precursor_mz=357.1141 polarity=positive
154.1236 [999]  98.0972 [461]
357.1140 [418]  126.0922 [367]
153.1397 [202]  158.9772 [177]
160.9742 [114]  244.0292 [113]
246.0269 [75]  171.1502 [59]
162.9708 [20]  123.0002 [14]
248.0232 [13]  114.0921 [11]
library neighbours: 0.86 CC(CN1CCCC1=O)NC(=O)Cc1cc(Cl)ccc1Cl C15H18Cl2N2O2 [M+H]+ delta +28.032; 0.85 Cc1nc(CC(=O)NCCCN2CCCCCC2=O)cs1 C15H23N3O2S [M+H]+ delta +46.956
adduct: [M+H]+
neutral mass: 356.1058
candidate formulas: C17H22Cl2N2O2 (+2.8 ppm), C23H17ClN2 (-3.4 ppm), C14H23Cl2F5 (-8.1 ppm); 109 CHNOPSFCl formulas within 10 ppm
formula: C17H22Cl2N2O2
name: 2-(3,4-dichlorophenyl)-N-[3-(2-oxoazepan-1-yl)propyl]acetamide
smiles: C(C(=O)NCCCN1CCCCCC1=O)c1ccc(Cl)c(Cl)c1
instrument: Bruker timsTOF Pro 2
collision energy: stepped 20/40/60 eV
ccs: 187.4
